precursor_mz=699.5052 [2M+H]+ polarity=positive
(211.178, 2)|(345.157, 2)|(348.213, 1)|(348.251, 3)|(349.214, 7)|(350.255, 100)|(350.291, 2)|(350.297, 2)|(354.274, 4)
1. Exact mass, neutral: 349.2478
2. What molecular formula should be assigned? C18H31N5O2
3. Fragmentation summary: 350.255 C18H32N5O2+
4. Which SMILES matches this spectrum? O=C(NCC1CCCN(CC(=O)Nc2c(C)n[nH]c2C)C1)C(C)(C)C
5. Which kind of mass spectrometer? Bruker timsTOF Pro 2
6. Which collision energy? 40 eV
7. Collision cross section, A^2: 269.1
